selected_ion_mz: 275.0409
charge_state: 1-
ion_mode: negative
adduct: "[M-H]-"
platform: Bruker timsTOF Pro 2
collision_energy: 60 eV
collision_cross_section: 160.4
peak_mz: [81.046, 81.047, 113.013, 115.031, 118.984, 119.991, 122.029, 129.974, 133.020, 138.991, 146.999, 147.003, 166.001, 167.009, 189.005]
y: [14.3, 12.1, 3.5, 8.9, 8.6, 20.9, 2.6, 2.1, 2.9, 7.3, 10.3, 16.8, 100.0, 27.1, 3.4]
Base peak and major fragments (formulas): 167.009 C7H4FN2S-; 166.001 C7H3FN2S-; 81.046 C4H5N2-
From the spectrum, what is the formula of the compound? C12H9FN4OS
How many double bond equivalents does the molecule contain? 10
Functional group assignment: amide; benzene ring; pyrazole; thiazole; aryl fluoride
Can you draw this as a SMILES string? Cn1cc(C(=O)Nc2nc3ccc(F)cc3s2)cn1
